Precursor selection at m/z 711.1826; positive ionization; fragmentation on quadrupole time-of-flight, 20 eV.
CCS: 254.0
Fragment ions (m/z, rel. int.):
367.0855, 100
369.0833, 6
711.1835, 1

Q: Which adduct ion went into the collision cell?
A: [2M+Na]+
Q: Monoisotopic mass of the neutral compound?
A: 344.0961
Q: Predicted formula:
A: C15H21ClN2O3S
Q: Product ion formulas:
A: 367.0855 C15H21ClN2NaO3S+
